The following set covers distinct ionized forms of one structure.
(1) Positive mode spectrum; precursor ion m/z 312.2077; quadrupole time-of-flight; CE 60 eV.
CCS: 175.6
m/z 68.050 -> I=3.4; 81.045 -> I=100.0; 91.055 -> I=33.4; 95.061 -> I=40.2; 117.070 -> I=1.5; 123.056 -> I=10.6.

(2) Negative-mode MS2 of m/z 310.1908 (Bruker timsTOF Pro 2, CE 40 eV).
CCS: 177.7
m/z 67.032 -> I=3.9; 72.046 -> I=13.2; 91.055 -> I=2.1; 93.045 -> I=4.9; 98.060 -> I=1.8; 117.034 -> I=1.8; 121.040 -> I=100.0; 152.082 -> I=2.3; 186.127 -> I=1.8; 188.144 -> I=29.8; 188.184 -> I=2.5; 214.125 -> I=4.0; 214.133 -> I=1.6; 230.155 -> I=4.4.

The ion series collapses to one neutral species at 311.2004 from 312.2077 as [M+H]+, 311.1981 from 310.1908 as [M-H]-.
Anyone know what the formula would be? C19H25N3O. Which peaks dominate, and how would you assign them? from the [M-H]- precursor, 230.155 C15H20NO-, 188.144 C13H18N-, 121.040 C6H5N2O-, 93.045 C5H5N2-, 72.046 C3H6NO-. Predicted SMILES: CN(C(=O)CCc1c[nH]cn1)C1CCCC1Cc1ccccc1.
